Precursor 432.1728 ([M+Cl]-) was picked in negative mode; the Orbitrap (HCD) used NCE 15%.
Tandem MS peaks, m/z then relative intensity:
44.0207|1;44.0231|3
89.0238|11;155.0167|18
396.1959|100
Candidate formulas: C19H31N3O4S (-0.3 ppm), C14H29ClF5N5 (+0.6 ppm), C18H34F2NO2PS (+4.5 ppm); 37 CHNOPSFCl formulas within 5 ppm
Best-fit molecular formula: C19H31N3O4S
Candidate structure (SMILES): Cc1ccc(S(=O)(=O)NC(C(=O)NCC2(C)CCN(C)CC2)C(C)O)cc1
